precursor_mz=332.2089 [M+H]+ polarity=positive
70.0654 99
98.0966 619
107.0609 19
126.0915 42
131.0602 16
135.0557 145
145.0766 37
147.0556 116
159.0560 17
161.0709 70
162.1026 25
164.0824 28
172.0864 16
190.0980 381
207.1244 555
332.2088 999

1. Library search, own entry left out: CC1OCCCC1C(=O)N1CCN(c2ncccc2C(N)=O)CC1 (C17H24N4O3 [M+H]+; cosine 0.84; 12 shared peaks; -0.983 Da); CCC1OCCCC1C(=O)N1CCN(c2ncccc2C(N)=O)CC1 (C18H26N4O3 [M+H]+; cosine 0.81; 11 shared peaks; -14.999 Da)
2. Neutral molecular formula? C17H25N5O2
3. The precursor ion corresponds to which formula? C17H26N5O2+
4. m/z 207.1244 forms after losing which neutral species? C7H11NO
5. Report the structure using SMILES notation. CC1(C(=O)N2CCN(c3ncccc3C(N)=O)CC2)CCCNC1
6. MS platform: Bruker timsTOF Pro 2
7. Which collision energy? stepped 20/40/60 eV
8. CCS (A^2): 179.3
